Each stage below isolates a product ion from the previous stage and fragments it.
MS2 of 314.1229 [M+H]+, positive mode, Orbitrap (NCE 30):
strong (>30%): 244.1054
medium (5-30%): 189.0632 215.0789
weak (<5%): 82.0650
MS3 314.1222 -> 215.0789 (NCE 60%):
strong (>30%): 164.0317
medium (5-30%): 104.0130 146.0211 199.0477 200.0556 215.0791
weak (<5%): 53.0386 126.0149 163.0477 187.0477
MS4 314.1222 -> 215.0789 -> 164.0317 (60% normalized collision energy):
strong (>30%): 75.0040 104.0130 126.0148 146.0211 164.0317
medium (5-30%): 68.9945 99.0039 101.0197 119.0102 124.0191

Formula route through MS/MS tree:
C13H15F3N5O+ -(C3H5N3O)-> C10H10F3N2+ -(CH6FN)-> C9H4F2N+
FORMULA	C13H14F3N5O
SMILES	FC(F)(F)c1ccc(N2CCN(Cc3nnco3)CC2)nc1
